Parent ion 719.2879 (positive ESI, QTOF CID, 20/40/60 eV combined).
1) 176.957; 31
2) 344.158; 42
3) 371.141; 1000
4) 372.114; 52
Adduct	[2M+Na]+
Neutral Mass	348.1508
Formula	C18H24N2O3S
Rdbe	8
